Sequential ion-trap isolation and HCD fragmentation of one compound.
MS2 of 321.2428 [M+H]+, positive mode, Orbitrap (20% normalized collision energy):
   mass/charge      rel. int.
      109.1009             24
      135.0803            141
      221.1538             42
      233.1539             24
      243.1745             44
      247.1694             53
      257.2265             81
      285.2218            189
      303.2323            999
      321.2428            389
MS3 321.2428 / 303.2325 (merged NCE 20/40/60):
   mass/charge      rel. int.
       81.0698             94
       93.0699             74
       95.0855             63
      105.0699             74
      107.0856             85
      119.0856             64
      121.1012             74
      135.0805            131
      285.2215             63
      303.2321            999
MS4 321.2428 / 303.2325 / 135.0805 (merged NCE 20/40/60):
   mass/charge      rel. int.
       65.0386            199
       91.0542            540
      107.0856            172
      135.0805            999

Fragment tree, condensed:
C20H33O3+, minus H2O gives C20H31O2+, minus C11H20O gives C9H11O+
Formula	C20H32O3
Smiles	CC1=CC(=O)CC2C1(C)CCC(C)C2(C)CCC(C)CC(=O)O
Name	DITERPENE DERIV 329
Main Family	Asteraceae
